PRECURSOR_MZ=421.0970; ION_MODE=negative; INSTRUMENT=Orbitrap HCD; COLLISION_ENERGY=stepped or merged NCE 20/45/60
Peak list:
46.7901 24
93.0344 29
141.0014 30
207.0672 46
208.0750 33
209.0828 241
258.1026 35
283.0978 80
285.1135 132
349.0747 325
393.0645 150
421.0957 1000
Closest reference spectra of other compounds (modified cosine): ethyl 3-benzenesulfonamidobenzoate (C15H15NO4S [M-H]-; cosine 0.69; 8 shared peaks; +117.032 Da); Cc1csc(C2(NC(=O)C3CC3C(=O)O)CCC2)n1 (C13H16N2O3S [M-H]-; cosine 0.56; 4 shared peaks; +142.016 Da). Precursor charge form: [M-H]-. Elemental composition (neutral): C21H18N4O4S. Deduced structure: CCOC(=O)c1cnc2ccc(-c3cncc(NS(=O)(=O)c4ccccc4)c3)cn12.
